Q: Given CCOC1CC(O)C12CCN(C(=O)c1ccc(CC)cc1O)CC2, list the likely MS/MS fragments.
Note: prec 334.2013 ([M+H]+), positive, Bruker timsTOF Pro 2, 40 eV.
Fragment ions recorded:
m/z = 77.0394 relInt = 3
m/z = 91.0549 relInt = 3
m/z = 93.0705 relInt = 4
m/z = 103.0549 relInt = 2
m/z = 122.0971 relInt = 11
m/z = 140.1076 relInt = 3
m/z = 149.0603 relInt = 100
m/z = 186.1495 relInt = 38
